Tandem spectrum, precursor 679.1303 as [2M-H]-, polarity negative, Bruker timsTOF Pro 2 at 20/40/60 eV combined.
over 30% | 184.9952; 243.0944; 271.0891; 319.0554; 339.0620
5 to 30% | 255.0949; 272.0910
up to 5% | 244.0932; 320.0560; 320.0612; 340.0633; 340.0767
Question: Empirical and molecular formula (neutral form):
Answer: C15H14F2N2O3S
Question: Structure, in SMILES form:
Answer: NC(=O)c1cccc(CNS(=O)(=O)Cc2c(F)cccc2F)c1
